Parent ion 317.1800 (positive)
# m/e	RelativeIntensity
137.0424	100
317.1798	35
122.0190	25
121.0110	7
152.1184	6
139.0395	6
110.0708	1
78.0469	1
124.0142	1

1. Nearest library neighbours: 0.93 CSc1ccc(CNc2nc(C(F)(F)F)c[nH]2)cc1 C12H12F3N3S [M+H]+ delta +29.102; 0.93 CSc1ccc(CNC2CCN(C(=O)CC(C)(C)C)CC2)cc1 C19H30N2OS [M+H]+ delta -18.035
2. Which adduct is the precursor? [M+H]+
3. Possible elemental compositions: C17H24N4S (+1.8 ppm), C14H22F2N4O2 (+5.2 ppm), C13H24N4O5 (-6.2 ppm), C9H20F4N8 (-6.3 ppm), C17H21FN4O (+8.8 ppm); 22 CHNOPSFCl formulas within 10 ppm
4. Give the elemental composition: C17H24N4S
5. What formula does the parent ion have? C17H25N4S+
6. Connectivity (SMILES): CSc1ccc(CNCCc2nnc3n2CCCCC3)cc1
7. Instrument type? Bruker timsTOF Pro 2
8. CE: 20/40/60 eV combined
9. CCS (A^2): 172.8
